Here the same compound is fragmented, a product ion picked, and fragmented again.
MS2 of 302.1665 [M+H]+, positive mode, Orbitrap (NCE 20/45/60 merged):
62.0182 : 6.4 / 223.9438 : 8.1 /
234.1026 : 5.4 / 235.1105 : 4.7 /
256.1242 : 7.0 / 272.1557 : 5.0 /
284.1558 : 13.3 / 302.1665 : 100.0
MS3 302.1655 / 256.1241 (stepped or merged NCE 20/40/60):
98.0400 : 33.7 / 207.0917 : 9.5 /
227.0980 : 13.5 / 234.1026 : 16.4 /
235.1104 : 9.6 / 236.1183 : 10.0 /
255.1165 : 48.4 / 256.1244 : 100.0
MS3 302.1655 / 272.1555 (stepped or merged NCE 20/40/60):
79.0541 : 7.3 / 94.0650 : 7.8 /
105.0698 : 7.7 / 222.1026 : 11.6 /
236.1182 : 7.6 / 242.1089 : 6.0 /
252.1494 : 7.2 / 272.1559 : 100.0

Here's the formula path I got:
C17H21FN3O+, minus C2H6O gives C15H15FN3+
C17H21FN3O+, minus CH2O gives C16H19FN3+
What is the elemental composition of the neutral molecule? C17H20FN3O. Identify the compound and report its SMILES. Cc1ccc(C)c(Nc2ncnc(C3CCOCC3)c2F)c1.
